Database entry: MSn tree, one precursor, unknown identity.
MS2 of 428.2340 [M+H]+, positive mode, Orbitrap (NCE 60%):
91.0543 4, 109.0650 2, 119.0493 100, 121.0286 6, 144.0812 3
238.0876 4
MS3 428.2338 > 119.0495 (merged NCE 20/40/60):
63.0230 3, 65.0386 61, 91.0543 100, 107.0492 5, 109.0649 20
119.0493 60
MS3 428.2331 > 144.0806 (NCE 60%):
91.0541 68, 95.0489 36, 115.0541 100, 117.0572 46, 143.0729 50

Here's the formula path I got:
C27H30N3O2+ -(C19H23N3O)-> C8H7O+
C27H30N3O2+ -(C17H20N2O2)-> C10H10N+
{"formula": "C27H29N3O2", "name": "Mozavaptan", "smiles": "Cc1ccccc1C(=O)Nc1ccc(C(=O)N2CCCC(N(C)C)c3ccccc32)cc1"}
